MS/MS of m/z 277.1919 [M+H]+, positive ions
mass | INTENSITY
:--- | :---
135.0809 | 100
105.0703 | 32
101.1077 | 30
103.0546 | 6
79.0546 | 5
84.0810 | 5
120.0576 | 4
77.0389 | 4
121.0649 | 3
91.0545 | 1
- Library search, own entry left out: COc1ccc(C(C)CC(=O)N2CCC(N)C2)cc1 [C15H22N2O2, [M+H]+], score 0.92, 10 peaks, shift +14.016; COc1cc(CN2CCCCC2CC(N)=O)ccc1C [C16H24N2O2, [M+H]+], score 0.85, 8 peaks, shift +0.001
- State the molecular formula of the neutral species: C16H24N2O2
- Main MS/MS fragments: 135.0809 C9H11O+, 105.0703 C8H9+, 103.0546 C8H7+, 101.1077 C5H13N2+, 79.0546 C6H7+
- Structurally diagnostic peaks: 77.0389 = phenyl
- Does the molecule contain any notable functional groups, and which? amide; methoxy; secondary amine; benzene ring; piperazine
- SMILES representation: COc1ccccc1C(C)CC(=O)N1CCNCC1C
- MS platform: Bruker timsTOF Pro 2
- Which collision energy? 40 eV
- Collision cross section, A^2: 165.8
